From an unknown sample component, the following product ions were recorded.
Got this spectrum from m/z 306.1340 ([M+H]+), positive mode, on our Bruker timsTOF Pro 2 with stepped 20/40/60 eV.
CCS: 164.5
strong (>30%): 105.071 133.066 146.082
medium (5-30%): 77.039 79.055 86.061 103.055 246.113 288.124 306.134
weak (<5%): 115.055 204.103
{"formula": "C16H19NO5", "rdbe": "8", "smiles": "C1(C(=O)N2CCOCC2CC(=O)O)CCOc2ccccc21", "name": "2-[4-(3,4-dihydro-2H-1-benzopyran-4-carbonyl)morpholin-3-yl]acetic acid"}
